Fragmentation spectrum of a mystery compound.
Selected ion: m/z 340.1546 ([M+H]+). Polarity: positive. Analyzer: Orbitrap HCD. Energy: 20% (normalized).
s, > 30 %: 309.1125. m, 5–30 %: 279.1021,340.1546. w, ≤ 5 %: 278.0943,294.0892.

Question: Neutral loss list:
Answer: CH5N (methylamine) to 309.1125
Question: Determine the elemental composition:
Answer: C20H21NO4
Question: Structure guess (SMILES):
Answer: COc1ccc2c(c1OC)CC1c3c(cc4c(c3-2)OCO4)CCN1C
Question: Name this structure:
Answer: Crebanine
